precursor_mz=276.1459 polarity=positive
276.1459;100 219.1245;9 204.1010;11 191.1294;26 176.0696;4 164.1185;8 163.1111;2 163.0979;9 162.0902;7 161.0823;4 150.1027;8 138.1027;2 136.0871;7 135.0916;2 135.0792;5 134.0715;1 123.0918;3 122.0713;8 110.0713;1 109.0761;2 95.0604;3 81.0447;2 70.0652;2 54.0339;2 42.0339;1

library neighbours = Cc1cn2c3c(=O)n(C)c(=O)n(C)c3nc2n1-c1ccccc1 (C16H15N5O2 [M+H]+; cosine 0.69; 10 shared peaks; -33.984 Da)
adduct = [M+H]+
neutral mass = 275.1382
formula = C13H17N5O2
precursor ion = C13H18N5O2+
rdbe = 8
class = Imidazopyrimidines / Purines and purine derivatives
groups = imidazole; pyrimidine
smiles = CCn1c(C)c(C)n2c3c(=O)n(C)c(=O)n(C)c3nc12
instrument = Orbitrap ID-X
collision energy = merged NCE 15/20/45/60
